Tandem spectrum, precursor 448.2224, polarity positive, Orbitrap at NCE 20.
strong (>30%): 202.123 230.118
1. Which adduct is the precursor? [M+H]+
2. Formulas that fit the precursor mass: C26H29N3O4 (-1.5 ppm), C16H33ClF3N7S (-1.7 ppm), C17H31FN7O4P (-1.8 ppm), C20H34ClF4NO3 (-2.7 ppm), C17H38ClN3O6S (-4.2 ppm); 68 CHNOPSFCl formulas within 5 ppm
3. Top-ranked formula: C26H29N3O4
4. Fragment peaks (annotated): 230.118 C14H16NO2+; 202.123 C13H16NO+
5. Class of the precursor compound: Organic acids and derivatives / Carboxylic acids and derivatives
6. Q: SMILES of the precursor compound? COC(=O)C(Cc1c[nH]c2ccccc12)NC(=O)C(CC(C)C)N1Cc2ccccc2C1=O
7. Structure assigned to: EiM08-03966
